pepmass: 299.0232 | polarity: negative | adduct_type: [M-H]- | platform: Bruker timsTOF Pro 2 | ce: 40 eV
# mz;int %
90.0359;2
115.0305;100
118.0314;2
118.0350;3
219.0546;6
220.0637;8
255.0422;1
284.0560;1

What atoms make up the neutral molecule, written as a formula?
C15H9ClN2O3
Annotate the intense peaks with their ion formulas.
220.0637 C14H8N2O-; 219.0546 C14H7N2O-; 115.0305 C7H3N2-
Structural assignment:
O=C(O)c1ccccc1-c1nc(-c2cccc(Cl)c2)no1
Name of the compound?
2-[3-(3-chlorophenyl)-1,2,4-oxadiazol-5-yl]benzoic acid
